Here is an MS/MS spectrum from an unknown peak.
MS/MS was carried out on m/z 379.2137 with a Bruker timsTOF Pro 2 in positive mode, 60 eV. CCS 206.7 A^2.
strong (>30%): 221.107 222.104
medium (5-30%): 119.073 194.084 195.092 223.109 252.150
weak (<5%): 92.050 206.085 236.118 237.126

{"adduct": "[M+H]+", "neutral_mass": "378.2056", "precursor_ion": "C22H27N4O2+", "fragments": "252.150 C16H18N3+, 236.118 C15H14N3+, 221.107 C15H13N2+, 195.092 C13H11N2+, 194.084 C13H10N2+", "formula": "C22H26N4O2", "rdbe": "12", "groups": "urea; benzene ring; imidazole", "smiles": "CC(c1ccc(-n2cnc3ccccc32)cc1)N(C)C(=O)NC1CCOCC1", "name": "1-{1-[4-(1H-1,3-benzodiazol-1-yl)phenyl]ethyl}-1-methyl-3-(oxan-4-yl)urea"}
